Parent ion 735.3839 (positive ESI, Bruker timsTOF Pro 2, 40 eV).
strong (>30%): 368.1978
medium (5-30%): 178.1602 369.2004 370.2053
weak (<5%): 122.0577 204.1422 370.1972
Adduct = [2M+H]+
Formula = C21H25N3O3
Smiles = Cc1cc(C(=O)Nc2ccc3c(c2)NC(=O)CO3)c(C)n1C1CCCCC1
